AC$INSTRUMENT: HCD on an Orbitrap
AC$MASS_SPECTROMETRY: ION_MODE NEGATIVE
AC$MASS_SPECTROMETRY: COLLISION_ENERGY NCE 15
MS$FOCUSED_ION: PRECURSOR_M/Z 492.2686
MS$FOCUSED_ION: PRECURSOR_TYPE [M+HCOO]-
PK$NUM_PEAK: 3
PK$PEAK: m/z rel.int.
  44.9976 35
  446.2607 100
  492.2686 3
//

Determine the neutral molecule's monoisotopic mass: 447.2693. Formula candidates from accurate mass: C19H41Cl2F2N5 (-0.7 ppm), C19H37N5O7 (+2.5 ppm), C25H38FN3OS (-3.5 ppm); 36 CHNOPSFCl formulas within 5 ppm. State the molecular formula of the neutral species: C19H37N5O7. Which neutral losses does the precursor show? CH2O2 (formic acid from the adduct) to 446.2607. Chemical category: Organic oxygen compounds > Organooxygen compounds > Carbohydrates and carbohydrate conjugates. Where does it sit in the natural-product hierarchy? Carbohydrates > Polyols > Amino cyclitols. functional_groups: alcohol, primary amine, secondary amine. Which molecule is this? sisomicin. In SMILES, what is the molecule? CNC1C(O)C(OC2C(N)CC(N)C(OC3OC(CN)=CCC3N)C2O)OCC1(C)O. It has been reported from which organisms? Micromonospora inyonensis.
